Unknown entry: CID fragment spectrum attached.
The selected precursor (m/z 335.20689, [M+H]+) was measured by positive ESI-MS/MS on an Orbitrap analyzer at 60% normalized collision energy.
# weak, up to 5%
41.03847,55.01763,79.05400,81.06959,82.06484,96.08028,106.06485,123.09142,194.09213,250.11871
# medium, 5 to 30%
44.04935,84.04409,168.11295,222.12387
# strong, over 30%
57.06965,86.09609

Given [M+H]+, one obtains M = 335.20689 - 1.0073 = 334.1996 Da.
Formula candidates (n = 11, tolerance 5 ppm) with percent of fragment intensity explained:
C12H27ClN8O -0.1 ppm, 97%
C11H27N8O2P +0.5 ppm, 95%
C10H23FN10O2 +2.0 ppm, 98%
C17H26N4O3 -2.6 ppm, 100%
C10H26N10OS -4.7 ppm, 100%
Tied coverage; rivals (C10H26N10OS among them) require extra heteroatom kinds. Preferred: C17H26N4O3, -2.6 ppm, RDBE 7.
How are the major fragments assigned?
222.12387 C11H16N3O2+, loss of C6H11NO
168.11295 C8H14N3O+, loss of C9H13NO2
123.09142 C7H11N2+, loss of C10H16N2O3
86.09609 C5H12N+, loss of C12H15N3O3
84.04409 C4H6NO+, loss of C13H21N3O2
57.06965 C4H9+, loss of C13H18N4O3; butyl cation
44.04935 C2H6N+, loss of C15H21N3O3
Spectrum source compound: CC(C)CN1CC(C(=O)N2CCC(Cc3ncon3)CC2)CC1=O, C17H26N4O3.
The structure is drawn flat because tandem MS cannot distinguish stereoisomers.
